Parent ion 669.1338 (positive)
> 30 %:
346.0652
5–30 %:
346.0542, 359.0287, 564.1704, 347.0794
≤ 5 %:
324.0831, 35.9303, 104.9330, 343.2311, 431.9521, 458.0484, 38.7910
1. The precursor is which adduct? [2M+Na]+
2. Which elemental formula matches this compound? C17H13N3O2S
3. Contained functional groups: benzene ring, thiophene, pyrimidine
4. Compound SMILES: Cc1csc2c(=O)n(Cc3cc(-c4ccccc4)on3)cnc12
5. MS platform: Bruker timsTOF Pro 2
6. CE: 40 eV
7. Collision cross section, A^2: 232.1
